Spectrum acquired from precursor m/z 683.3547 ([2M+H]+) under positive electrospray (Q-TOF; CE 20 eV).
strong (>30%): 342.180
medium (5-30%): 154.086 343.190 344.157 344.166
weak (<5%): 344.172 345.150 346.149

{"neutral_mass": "341.1739", "formula": "C19H23N3O3", "fragments": "342.180 C19H24N3O3+; 154.086 C8H12NO2+", "smiles": "C(C(=O)Nc1ccc(-c2nc(C)c(C)o2)cc1)N1CCCCCC1=O"}
